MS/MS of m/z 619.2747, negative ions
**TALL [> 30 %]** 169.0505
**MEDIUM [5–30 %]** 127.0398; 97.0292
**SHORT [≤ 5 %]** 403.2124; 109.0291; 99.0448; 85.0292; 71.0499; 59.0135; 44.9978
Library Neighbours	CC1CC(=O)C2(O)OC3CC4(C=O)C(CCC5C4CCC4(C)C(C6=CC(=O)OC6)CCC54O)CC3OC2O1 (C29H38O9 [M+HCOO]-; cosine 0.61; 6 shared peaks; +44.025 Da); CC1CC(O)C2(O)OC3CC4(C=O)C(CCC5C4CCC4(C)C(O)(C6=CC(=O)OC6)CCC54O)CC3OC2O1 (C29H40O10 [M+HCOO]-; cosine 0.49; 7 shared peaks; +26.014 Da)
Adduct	[M+HCOO]-
Neutral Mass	574.2778
Formula	C31H42O10
Precursor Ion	C32H43O12-
Fragments	169.0505 C8H9O4-, 127.0398 C6H7O3-, 97.0292 C5H5O2-, 71.0499 C4H7O-
Np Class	Terpenoids; Steroids; Cardenolides
Groups	ester, lactone, aldehyde, alcohol, steroid-type tetracycle
Smiles	CC(=O)OC1CC(C)OC2OC3CC4CCC5C(CCC6(C)C(C7=CC(=O)OC7)CCC56O)C4(C=O)CC3OC12O
Name	Asclepin
Instrument	Orbitrap ID-X
Collision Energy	merged NCE 15/20/60
